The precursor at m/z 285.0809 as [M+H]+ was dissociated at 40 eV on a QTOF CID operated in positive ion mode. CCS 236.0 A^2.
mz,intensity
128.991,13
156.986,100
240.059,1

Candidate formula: C13H14ClFN2O2. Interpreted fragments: 156.986 C7H3ClFO+, 128.991 C6H3ClF+. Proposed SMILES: NC(=O)C1CCN(C(=O)c2ccc(Cl)cc2F)CC1. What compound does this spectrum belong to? 1-(4-chloro-2-fluorobenzoyl)piperidine-4-carboxamide.
